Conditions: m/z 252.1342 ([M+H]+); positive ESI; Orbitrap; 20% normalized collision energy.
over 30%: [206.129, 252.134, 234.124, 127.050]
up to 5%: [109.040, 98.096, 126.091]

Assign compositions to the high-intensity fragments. 234.124 C12H16N3O2+, 206.129 C11H16N3O+, 109.040 C5H5N2O+. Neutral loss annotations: H2O (water) to 234.124, CH2O2 (formic acid (or H2O + CO)) to 206.129. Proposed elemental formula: C12H17N3O3. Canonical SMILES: Cn1cnc(C(=O)N2CCCC(C)(C(=O)O)C2)c1.
